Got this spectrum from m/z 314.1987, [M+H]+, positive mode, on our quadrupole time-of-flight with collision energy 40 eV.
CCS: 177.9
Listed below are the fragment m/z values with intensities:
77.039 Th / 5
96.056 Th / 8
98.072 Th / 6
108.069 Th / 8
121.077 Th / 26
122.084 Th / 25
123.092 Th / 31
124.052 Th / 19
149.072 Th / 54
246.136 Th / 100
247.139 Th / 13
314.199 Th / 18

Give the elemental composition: C17H23N5O. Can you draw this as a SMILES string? CCc1nnc(C)cc1C(=O)Nc1cnn(C2CCCC2)c1C. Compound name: N-(1-cyclopentyl-5-methyl-1H-pyrazol-4-yl)-3-ethyl-6-methylpyridazine-4-carboxamide.
